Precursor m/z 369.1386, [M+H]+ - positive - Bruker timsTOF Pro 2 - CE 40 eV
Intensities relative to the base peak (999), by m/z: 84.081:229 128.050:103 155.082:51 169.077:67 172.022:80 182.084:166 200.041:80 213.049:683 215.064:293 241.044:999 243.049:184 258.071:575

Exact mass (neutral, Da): 368.1307. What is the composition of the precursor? C19H21N4O2S+. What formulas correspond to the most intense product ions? 258.071 C13H12N3OS+, 241.044 C13H9N2OS+, 215.064 C12H11N2S+, 213.049 C12H9N2S+, 200.041 C11H8N2S+, 155.082 C7H11N2O2+, 84.081 C5H10N+. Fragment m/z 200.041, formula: C11H8N2S+. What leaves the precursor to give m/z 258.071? C6H9NO. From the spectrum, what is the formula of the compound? C19H20N4O2S. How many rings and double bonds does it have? 12. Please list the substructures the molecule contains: amide, lactam, benzene ring, thiophene, pyrazole. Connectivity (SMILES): Cc1nn(-c2ccccc2)c2sc(C(=O)NC3CCCCNC3=O)cc12.
